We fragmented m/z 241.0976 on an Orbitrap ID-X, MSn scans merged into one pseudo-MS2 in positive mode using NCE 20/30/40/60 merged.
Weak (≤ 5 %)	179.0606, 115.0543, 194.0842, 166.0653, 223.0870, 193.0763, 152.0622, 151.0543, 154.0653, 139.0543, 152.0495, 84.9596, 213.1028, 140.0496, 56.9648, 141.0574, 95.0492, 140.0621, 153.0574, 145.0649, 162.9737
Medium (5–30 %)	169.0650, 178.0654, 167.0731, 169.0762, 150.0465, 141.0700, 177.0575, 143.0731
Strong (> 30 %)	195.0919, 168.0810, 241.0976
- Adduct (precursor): [M+H]+
- Empirical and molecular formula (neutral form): C14H12N2O2
- Any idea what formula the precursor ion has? C14H13N2O2+
- Fragment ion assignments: 223.0870 C14H11N2O+, 195.0919 C13H11N2+, 194.0842 C13H10N2+, 178.0654 C13H8N+, 177.0575 C13H7N+
- Predicted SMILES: c1ccc(C(=O)O)nc1C=Cc1ccc(N)cc1
